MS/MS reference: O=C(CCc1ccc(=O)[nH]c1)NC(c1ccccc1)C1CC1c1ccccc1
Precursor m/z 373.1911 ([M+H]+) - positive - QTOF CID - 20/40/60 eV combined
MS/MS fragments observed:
Large | 91.0546,129.0704,373.1919
Medium | 106.0659,108.0447,122.0606,128.0624,167.0818
Collision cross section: 188.8
